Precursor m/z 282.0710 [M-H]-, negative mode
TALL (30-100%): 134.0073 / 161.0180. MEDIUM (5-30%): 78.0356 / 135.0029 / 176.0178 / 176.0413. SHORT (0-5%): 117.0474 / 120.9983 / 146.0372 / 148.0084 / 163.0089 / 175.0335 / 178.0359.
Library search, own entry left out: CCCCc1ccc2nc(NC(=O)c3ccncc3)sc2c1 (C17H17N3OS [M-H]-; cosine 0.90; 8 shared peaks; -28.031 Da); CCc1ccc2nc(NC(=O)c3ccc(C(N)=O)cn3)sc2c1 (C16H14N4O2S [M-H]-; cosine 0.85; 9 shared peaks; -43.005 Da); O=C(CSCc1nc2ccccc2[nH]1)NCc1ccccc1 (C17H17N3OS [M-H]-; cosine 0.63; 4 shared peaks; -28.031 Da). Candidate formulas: C10H16F2NO4P (-0.8 ppm), C15H13N3OS (+1.2 ppm), C10H8F3N7 (-3.7 ppm), C12H11F6N (-4.6 ppm), C15H10FN3O2 (+9.1 ppm); 34 CHNOPSFCl formulas within 10 ppm. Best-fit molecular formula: C15H13N3OS. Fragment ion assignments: 176.0413 C9H8N2S-, 161.0180 C8H5N2S-, 134.0073 C7H4NS-. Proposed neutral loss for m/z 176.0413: C6H4NO. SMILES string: CCc1ccc2nc(NC(=O)c3ccncc3)sc2c1. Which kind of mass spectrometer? Bruker timsTOF Pro 2. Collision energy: 60 eV. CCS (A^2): 167.7.
